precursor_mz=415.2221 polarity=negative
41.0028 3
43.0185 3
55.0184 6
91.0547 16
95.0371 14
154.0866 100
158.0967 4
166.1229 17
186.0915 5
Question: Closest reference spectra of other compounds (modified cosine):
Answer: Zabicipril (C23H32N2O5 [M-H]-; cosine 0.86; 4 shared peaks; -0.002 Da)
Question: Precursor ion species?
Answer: [M-H]-
Question: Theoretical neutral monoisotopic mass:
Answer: 416.2311
Question: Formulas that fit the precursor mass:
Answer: C12H34ClN10O2P (+0.3 ppm), C18H36Cl2F2N4 (+2.1 ppm), C23H32N2O5 (-4.2 ppm); 40 CHNOPSFCl formulas within 5 ppm
Question: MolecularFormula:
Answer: C23H32N2O5
Question: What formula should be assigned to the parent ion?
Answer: C23H31N2O5-
Question: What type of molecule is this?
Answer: Carboxylic acids and derivatives / Amino acids, peptides, and analogues
Question: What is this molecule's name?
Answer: Ramipril (Altace)
Question: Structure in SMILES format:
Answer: CCOC(=O)C(CCc1ccccc1)NC(C)C(=O)N1C(C(=O)O)CC2CCCC21
Question: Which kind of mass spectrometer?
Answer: Orbitrap ID-X
Question: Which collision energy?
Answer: NCE 60
